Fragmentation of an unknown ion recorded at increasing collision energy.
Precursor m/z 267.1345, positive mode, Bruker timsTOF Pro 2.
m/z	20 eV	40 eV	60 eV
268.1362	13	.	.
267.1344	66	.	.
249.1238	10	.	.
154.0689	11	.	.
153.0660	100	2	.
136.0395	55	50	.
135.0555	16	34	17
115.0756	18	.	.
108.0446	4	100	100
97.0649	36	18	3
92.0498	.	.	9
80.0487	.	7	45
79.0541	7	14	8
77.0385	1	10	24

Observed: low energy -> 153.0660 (C7H9N2O2+) base peak; high energy -> 108.0446 (C6H6NO+) base peak.
Q: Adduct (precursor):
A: [M+H]+
Q: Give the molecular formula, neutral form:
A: C13H18N2O4
Q: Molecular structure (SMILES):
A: Cc1cnc(C(=O)NC2(CCO)CCOC2)c(O)c1
Q: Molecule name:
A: 3-hydroxy-N-[3-(2-hydroxyethyl)oxolan-3-yl]-5-methylpyridine-2-carboxamide
